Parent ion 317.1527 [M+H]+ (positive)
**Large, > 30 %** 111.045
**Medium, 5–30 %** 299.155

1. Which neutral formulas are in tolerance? C14H24N2O4S (-0.8 ppm), C14H22ClFN4O (-3.8 ppm), C14H27ClF2OS (+4.8 ppm); 46 CHNOPSFCl formulas within 10 ppm
2. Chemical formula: C14H24N2O4S
3. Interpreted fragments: 111.045 C6H7O2+
4. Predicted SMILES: CCC1CN(S(C)(=O)=O)CCC1NCc1ccc(CO)o1
5. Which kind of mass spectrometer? Bruker timsTOF Pro 2
6. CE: 20 eV
7. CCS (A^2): 238.4
